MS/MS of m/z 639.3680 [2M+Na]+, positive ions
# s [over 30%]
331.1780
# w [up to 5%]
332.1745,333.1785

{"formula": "C20H24N2O", "instrument": "Bruker timsTOF Pro 2", "collision_energy": "40 eV", "ccs": "249.9"}
